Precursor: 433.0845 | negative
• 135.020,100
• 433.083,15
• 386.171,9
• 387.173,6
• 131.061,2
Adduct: [M-H]-
Formula: C20H20Cl2N4O3
Precursor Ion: C20H19Cl2N4O3-
Fragments: 135.020 C6H3N2O2-
Rdbe: 12
Smiles: c1cc(Cl)c(Cl)cc1NC(=O)C1CCCCN1CCn1c(=O)oc2cccnc21
Instrument: Bruker timsTOF Pro 2
Collision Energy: 20/40/60 eV combined
Ccs: 204.3
